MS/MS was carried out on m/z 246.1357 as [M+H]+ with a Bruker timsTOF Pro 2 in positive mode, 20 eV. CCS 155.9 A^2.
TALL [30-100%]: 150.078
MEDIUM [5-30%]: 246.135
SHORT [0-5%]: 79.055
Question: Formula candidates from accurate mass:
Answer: C12H15N5O (+3.1 ppm), C11H20ClN3O (-4.4 ppm), C12H23NS2 (+5.0 ppm); 8 CHNOPSFCl formulas within 10 ppm
Question: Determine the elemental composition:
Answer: C12H15N5O
Question: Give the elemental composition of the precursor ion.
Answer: C12H16N5O+
Question: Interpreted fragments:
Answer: 150.078 C6H8N5+, 79.055 C6H7+
Question: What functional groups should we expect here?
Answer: alcohol; pyrimidine
Question: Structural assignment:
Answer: n1c(C)cc(NC2C=CC(CO)C2)n2ncnc12
